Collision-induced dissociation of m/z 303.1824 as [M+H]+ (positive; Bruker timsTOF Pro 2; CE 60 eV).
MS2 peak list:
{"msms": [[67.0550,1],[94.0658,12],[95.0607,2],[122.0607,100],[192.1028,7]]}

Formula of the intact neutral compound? C16H22N4O2. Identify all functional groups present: amide; imidazole. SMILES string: Cc1cc(C(=O)NCc2nccn2C)c(C)n1C1CCOC1.
